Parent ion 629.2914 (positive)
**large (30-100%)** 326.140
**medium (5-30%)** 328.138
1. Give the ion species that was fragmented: [2M+Na]+
2. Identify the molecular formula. C14H25NO4S
3. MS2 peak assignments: 326.140 C14H25NNaO4S+
4. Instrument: Bruker timsTOF Pro 2
5. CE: stepped 20/40/60 eV
6. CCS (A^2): 246.8
